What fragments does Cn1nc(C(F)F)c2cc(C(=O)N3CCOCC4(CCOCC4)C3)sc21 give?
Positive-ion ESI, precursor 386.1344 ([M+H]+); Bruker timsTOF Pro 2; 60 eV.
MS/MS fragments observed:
215.0090:100[C8H5F2N2OS+] 145.9873:17 187.0140:16 66.0341:12[C4H4N+] 110.0061:12 217.0056:7[C10H5N2O2S+] 143.0418:3 136.0091:3[C6H4N2S+] 167.0077:2[C7H4FN2S+]
Ion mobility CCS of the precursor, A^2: 185.5
